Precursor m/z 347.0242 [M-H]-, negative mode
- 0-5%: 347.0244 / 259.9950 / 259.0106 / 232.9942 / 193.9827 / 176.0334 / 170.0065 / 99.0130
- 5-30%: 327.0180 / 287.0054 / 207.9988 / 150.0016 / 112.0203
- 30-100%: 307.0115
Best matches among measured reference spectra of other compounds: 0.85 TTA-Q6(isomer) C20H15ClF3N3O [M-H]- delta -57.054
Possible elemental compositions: C14H12ClF3N2OS (+1.1 ppm), C9H10ClFN8O2S (-1.5 ppm), C10H11F3O10 (+3.0 ppm), C17H6ClFN6 (-3.4 ppm); 136 CHNOPSFCl formulas within 10 ppm
State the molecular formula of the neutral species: C14H12ClF3N2OS
Annotate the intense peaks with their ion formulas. 327.0180 C14H10ClF2N2OS-, 307.0115 C14H9ClFN2OS-, 287.0054 C14H8ClN2OS-, 259.0106 C13H8ClN2S-, 207.9988 C10H7ClNS-, 193.9827 C9H5ClNS-, 150.0016 C7H4NOS-, 112.0203 C5H3FNO-
Which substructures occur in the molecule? amide, benzene ring, thiazole, trifluoromethyl, aryl chloride
Name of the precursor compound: N-{[2-(4-chlorophenyl)-1,3-thiazol-5-yl]methyl}-4,4,4-trifluorobutanamide
Enter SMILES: O=C(CCC(F)(F)F)NCc1cnc(-c2ccc(Cl)cc2)s1
MS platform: Bruker timsTOF Pro 2
Which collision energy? 20 eV
Collision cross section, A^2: 179.2
